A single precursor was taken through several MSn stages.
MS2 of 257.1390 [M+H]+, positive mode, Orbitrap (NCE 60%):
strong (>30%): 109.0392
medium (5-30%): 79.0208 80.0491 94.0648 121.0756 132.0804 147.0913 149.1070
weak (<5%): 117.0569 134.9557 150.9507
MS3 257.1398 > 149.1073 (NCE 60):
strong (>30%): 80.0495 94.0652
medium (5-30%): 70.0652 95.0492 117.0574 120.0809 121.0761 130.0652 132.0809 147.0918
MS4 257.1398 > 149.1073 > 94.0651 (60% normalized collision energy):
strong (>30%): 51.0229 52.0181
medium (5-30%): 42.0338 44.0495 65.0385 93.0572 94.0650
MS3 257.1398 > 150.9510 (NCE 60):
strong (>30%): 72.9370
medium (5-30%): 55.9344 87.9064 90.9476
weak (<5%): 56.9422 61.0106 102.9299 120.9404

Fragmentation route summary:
C14H17N4O+ -(C5H4N2O)-> C9H13N2+ -(C3H5N)-> C6H8N+
- Determine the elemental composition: C14H16N4O
- Molecular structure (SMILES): n1cccc(C2CCCN2C(=O)c2cn[nH]c2C)c1
